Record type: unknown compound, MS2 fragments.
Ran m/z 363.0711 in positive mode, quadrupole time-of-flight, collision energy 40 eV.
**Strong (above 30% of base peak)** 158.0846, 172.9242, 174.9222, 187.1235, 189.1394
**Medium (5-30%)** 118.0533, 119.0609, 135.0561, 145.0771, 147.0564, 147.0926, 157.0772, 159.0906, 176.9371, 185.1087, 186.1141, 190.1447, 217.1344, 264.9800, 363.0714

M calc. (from [M+H]+): 363.0711 - 1.0073 = 362.0638 Da
Elemental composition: C17H19BrN2O2, +2.3 ppm, RDBE 9.
Proposed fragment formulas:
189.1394 C12H17N2+, loss of C5H3BrO2
187.1235 C12H15N2+, loss of C5H5BrO2
172.9242 C5H2BrO2+, loss of C12H18N2
158.0846 C10H10N2+, loss of C7H10BrO2
147.0564 C8H7N2O+, loss of C9H13BrO
Hence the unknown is c1(Br)ccc(C(=O)Nc2ccccc2N2CCCCCC2)o1, corresponding to C17H19BrN2O2.
